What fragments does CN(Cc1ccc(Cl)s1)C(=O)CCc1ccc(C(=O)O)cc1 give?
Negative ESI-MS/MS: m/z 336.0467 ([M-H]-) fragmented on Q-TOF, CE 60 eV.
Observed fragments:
# mz | RA | label
92.9809 | 100 | C5HS-
162.0935 | 31 | C10H12NO-
103.0556 | 12 | C8H7-
131.0495 | 6 | C9H7O-
133.0748 | 2 | 
